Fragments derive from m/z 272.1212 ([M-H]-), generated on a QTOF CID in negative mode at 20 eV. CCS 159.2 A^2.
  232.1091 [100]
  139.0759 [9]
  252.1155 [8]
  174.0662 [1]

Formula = C12H17F2N3O2
Fragments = 252.1155 C12H15FN3O2-, 232.1091 C12H14N3O2-
Name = N-[3-(difluoromethyl)-5-methyl-1H-pyrazol-4-yl]-3,5-dimethyloxolane-2-carboxamide
Smiles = Cc1[nH]nc(C(F)F)c1NC(=O)C1OC(C)CC1C
